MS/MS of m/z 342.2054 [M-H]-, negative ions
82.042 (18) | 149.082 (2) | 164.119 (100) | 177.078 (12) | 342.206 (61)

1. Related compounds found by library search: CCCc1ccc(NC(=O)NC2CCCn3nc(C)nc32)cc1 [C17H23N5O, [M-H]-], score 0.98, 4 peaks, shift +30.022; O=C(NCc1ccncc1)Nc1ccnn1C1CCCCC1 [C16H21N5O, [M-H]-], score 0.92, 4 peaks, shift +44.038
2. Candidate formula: C17H25N7O
3. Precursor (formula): C17H24N7O-
4. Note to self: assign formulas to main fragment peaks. 177.078 C8H9N4O-, 164.119 C9H14N3-, 82.042 C3H4N3-
5. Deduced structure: Cc1nc2n(n1)CCCC2NC(=O)Nc1ccnn1C1CCCCC1
6. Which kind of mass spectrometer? Bruker timsTOF Pro 2
7. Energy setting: 20 eV
8. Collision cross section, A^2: 192.6
